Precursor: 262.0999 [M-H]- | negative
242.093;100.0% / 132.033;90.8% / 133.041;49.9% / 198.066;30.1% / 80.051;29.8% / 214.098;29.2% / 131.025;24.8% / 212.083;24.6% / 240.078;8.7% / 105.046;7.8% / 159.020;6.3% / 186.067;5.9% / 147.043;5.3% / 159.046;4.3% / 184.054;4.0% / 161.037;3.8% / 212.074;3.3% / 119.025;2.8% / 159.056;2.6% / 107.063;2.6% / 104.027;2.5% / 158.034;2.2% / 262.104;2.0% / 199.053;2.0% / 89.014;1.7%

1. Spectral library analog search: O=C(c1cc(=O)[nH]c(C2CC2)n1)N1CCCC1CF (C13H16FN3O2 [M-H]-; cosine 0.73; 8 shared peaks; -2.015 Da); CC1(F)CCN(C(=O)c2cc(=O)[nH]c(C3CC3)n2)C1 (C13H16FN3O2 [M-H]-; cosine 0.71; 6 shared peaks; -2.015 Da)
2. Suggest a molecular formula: C13H14FN3O2
3. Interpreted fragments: 242.093 C13H12N3O2-; 214.098 C12H12N3O-; 212.083 C12H10N3O-; 198.066 C11H8N3O-; 133.041 C7H5N2O-; 132.033 C7H4N2O-; 131.025 C7H3N2O-; 80.051 C5H6N-
4. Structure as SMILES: CC1(F)CCN(C(=O)c2cc(-c3ccoc3)n[nH]2)C1
5. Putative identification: 5-(3-fluoro-3-methylpyrrolidine-1-carbonyl)-3-(furan-3-yl)-1H-pyrazole
6. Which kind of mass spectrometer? Bruker timsTOF Pro 2
7. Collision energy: 40 eV
